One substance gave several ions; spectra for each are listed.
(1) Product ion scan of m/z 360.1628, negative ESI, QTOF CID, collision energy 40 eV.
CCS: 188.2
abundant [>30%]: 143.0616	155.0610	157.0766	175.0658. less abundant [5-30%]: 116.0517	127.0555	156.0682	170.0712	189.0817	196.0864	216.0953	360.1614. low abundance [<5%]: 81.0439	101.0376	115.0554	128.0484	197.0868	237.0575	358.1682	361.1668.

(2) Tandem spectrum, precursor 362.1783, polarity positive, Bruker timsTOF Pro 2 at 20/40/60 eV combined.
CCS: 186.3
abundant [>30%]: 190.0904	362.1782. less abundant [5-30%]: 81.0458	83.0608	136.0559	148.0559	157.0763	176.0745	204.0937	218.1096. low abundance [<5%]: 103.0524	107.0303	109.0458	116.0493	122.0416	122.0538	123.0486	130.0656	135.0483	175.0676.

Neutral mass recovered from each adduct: 361.1701 from 360.1628 as [M-H]-, 361.1710 from 362.1783 as [M+H]+.
Based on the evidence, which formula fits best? C21H20FN5
Which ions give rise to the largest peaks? from the [M-H]- precursor, 196.0864 C12H10N3-, 175.0658 C10H8FN2-, 157.0766 C10H9N2-, 155.0610 C10H7N2-, 143.0616 C9H7N2-
Propose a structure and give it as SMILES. Cc1nccn1-c1ccc(CNCc2c[nH]nc2-c2ccccc2)cc1F
